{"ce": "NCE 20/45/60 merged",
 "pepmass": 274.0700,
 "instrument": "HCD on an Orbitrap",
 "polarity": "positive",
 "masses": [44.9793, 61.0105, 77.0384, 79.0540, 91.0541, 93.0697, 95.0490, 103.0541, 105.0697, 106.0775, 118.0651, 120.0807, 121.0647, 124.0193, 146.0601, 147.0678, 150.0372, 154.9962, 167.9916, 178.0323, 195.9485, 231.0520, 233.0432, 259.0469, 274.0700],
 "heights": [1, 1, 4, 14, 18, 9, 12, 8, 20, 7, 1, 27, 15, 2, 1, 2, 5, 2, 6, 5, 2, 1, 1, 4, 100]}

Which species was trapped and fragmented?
[M+H]+
Proposed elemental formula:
C15H12FNOS
Which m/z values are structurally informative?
77.0384 = phenyl
Compute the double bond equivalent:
10
Resolved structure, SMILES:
Cc1ccc(C)c(-n2sc3cc(F)ccc3c2=O)c1
